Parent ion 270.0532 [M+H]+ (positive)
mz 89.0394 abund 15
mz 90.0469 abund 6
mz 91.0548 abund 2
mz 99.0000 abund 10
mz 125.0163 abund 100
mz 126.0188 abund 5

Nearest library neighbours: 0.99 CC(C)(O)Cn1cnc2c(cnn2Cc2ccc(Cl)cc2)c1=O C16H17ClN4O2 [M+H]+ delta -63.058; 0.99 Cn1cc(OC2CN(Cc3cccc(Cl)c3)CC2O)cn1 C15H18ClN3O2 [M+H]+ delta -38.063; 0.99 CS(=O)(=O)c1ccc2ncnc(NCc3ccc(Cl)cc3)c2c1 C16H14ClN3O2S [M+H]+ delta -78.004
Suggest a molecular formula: C12H12ClNO4
Give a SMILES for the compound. Clc1ccc2c(c1)CC(C(=O)NCCC(=O)O)O2
Which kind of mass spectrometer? Bruker timsTOF Pro 2
Energy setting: 60 eV
Collision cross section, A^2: 161.3
